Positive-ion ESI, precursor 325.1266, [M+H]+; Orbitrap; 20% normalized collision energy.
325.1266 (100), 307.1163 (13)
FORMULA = C15H15F3N4O
FRAGMENTS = 307.1163 C15H14F3N4+
GROUPS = amide, benzene ring, pyrimidine, trifluoromethyl
SMILES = CN(C)c1ccnc(CNC(=O)c2ccccc2C(F)(F)F)n1
